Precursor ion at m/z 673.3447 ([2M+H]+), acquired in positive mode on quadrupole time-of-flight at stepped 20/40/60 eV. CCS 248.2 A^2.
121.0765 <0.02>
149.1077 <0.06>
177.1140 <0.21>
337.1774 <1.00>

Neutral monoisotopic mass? 336.1699. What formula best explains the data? C18H20N6O. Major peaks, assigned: 337.1774 C18H21N6O+; 177.1140 C9H13N4+. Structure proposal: Cc1cccc(-c2noc(CN3CCn4c(nnc4C4CC4)C3)n2)c1. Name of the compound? 5-({3-cyclopropyl-5H,6H,7H,8H-[1,2,4]triazolo[4,3-a]pyrazin-7-yl}methyl)-3-(3-methylphenyl)-1,2,4-oxadiazole.
